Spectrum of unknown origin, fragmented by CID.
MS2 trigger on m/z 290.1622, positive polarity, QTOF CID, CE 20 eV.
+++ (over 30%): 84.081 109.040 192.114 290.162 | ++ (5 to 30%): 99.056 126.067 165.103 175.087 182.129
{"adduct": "[M+H]+", "formula": "C14H19N5O2", "groups": "amide; pyrazole", "smiles": "Cc1c[nH]nc1C(=O)NC1CCCC1Oc1cnn(C)c1", "name": "4-methyl-N-[(1S,2R)-2-[(1-methyl-1H-pyrazol-4-yl)oxy]cyclopentyl]-1H-pyrazole-3-carboxamide"}
